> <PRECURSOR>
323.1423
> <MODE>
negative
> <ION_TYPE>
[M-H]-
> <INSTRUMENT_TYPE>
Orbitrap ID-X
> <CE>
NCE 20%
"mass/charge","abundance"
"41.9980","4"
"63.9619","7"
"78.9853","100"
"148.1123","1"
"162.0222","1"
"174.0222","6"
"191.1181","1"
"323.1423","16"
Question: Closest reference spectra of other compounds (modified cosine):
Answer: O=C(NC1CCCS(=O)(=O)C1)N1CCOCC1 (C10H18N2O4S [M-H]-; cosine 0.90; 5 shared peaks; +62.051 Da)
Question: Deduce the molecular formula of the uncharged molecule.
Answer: C16H24N2O3S
Question: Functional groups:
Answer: sulfone; urea; benzene ring; pyrrolidine
Question: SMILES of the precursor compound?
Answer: CC(C)(C)c1ccc(NC(=O)N2CCC(S(C)(=O)=O)C2)cc1
